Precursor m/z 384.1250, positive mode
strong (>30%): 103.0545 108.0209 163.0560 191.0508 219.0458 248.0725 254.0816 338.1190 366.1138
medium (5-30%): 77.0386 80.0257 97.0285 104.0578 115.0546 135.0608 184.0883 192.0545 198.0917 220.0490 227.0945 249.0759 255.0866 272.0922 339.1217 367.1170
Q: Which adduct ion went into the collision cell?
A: [M+H]+
Q: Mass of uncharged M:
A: 383.1169
Q: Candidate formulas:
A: C13H26Cl2F3N3S (+0.2 ppm), C18H19F2NO6 (-0.8 ppm), C12H20F2N5O5P (+1.9 ppm), C21H18FNO5 (+2.1 ppm), C11H22N5O8P (-7.5 ppm); 130 CHNOPSFCl formulas within 10 ppm
Q: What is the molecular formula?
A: C21H18FNO5
Q: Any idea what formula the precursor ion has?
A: C21H19FNO5+
Q: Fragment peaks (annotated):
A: 366.1138 C21H17FNO4+; 338.1190 C20H17FNO3+; 248.0725 C13H11FNO3+; 219.0458 C12H8FO3+; 191.0508 C11H8FO2+; 163.0560 C10H8FO+; 108.0209 C6H4O2+; 103.0545 C8H7+
Q: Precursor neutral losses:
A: H2O (water) to 366.1138; CH2O2 (formic acid (or H2O + CO)) to 338.1190
Q: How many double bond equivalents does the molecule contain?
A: 13
Q: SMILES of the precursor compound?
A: C(NC(=O)c1ccc(COc2ccc(F)cc2)o1)C(C(=O)O)c1ccccc1
Q: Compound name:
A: 3-({5-[(4-fluorophenoxy)methyl]furan-2-yl}formamido)-2-phenylpropanoic acid
Q: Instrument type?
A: Bruker timsTOF Pro 2
Q: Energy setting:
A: stepped 20/40/60 eV
Q: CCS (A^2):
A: 183.9
